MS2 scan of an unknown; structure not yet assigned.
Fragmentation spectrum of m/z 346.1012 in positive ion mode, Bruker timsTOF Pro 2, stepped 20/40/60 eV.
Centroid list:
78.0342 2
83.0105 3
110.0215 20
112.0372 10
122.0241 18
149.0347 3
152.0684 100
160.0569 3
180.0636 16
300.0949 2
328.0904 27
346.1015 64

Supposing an [M+H]+ ion, M works out to 346.1012 - 1.0073 = 345.0939 Da.
Within 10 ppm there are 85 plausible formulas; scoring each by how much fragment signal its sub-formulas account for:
C14H14F3N3O4 +0.8 ppm, 100%
C12H11N9O4 +1.5 ppm, 100%
C12H19N5O3S2 +2.9 ppm, 100%
Explained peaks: C14H14F3N3O4 ties C12H11N9O4. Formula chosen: C14H14F3N3O4 (+0.8 ppm, RDBE 8).
Annotated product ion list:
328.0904 C14H13F3N3O3+, loss of water (H2O)
180.0636 C7H9F3NO+, loss of C7H6N2O3
152.0684 C6H9F3N+, loss of C8H6N2O4
149.0347 C7H5N2O2+, loss of C7H10F3NO2
122.0241 C6H4NO2+, loss of C8H11F3N2O2
112.0372 C3H5F3N+, loss of C11H10N2O4
110.0215 C3H3F3N+, loss of C11H12N2O4
Likely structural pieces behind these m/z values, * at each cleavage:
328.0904 *C(=O)c1ccc(C(=O)NC2CCCN(CC(F)(F)F)C2=O)nc1
180.0636 *C1CCCN(CC(F)(F)F)C1=O
149.0347 *NC(=O)c1ccc(C(*)=O)cn1
122.0241 *c1ccc(C(=O)O)cn1
Answer: 6-{[2-oxo-1-(2,2,2-trifluoroethyl)piperidin-3-yl]carbamoyl}pyridine-3-carboxylic acid; C14H14F3N3O4; O=C(O)c1ccc(C(=O)NC2CCCN(CC(F)(F)F)C2=O)nc1
